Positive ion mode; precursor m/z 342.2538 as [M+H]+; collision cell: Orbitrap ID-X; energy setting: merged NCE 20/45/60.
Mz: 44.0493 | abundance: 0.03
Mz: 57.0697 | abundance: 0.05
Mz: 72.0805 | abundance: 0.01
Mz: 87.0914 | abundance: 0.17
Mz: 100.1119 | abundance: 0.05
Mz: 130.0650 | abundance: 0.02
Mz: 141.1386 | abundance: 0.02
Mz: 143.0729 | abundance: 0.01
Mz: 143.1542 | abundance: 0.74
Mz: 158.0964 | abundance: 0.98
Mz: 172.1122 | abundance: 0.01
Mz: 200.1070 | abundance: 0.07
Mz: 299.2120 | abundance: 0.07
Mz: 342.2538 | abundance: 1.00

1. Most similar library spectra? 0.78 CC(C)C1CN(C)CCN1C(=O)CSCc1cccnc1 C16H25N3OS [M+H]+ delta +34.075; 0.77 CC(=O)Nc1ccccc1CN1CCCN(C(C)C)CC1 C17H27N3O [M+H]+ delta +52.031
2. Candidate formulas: C21H31N3O (-0.6 ppm), C13H33ClFN7 (-1.4 ppm), C16H31F4N3 (+3.3 ppm), C18H32FN3O2 (-3.9 ppm), C14H28FN9 (+4.0 ppm); 6 CHNOPSFCl formulas within 5 ppm
3. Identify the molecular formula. C21H31N3O
4. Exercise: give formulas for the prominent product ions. 299.2120 C19H27N2O+, 200.1070 C13H14NO+, 158.0964 C11H12N+, 143.1542 C8H19N2+, 100.1119 C6H14N+, 87.0914 C4H11N2+, 57.0697 C4H9+, 44.0493 C2H6N+
5. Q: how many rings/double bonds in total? 8
6. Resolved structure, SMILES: CCn1ccc2ccc(CCC(=O)N3CCN(CC(C)C)CC3)cc21
7. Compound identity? 3-(1-ETHYL-1H-INDOL-6-YL)-1-[4-(2-METHYLPROPYL)PIPERAZIN-1-YL]PROPAN-1-ONE
